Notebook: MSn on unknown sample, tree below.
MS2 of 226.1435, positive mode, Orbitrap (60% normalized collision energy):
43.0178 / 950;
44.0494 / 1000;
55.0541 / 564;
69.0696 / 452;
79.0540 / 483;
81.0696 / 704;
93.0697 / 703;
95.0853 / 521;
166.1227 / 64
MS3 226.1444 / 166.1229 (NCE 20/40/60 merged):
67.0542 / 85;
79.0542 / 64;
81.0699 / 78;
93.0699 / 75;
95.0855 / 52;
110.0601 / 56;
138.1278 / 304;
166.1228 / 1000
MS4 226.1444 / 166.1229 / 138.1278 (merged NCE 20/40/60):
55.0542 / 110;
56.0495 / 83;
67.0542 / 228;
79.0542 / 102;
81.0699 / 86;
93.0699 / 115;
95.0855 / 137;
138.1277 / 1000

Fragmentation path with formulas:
C12H20NO3+, minus C2H4O2 gives C10H16NO+, minus CO gives C9H16N+
1. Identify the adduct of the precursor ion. [M+H-H2O]+
2. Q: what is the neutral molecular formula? C12H21NO4
3. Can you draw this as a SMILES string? OC(=O)C(C)CCCCC(=O)C(C)NC(C)=O
